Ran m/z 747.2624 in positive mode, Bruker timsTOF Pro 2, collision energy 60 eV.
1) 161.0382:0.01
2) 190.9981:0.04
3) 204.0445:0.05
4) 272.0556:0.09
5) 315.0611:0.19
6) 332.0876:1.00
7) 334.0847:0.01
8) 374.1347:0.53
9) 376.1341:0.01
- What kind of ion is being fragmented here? [2M+H]+
- Candidate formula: C16H21F2N3O3S
- Which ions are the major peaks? 332.0876 C13H16F2N3O3S+
- Tentative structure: Cc1cc(S(=O)(=O)N2CCC3C(C2)NC(=O)N3C(C)C)c(F)cc1F
